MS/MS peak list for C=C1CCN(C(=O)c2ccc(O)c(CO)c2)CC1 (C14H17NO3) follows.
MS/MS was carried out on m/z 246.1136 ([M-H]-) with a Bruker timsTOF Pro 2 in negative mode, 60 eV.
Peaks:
m/z        intensity
---------------------
91.0201    4
92.0272    100
118.0301   8
120.0218   12
121.0295   3
122.0371   2
148.0406   7
216.1035   3
